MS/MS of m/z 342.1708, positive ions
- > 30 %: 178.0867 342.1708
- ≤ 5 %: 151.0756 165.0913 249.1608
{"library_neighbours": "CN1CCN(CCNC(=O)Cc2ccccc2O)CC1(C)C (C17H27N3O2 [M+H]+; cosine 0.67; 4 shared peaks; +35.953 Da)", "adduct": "[M+H]+", "formula": "C20H23NO4", "precursor_ion": "C20H24NO4+", "fragments": "178.0867 C10H12NO2+; 151.0756 C9H11O2+", "smiles": "c12c(ccc(OC)c1OC)CC1c3cc(OC)c(O)cc3CCN1C2", "name": "(+)-Corypalmine", "reported_from": "Annona leptopetala, Guatteria friesiana, Corydalis turtschaninovii, Corydalis nobilis and others", "instrument": "Orbitrap ID-X", "collision_energy": "NCE 20"}
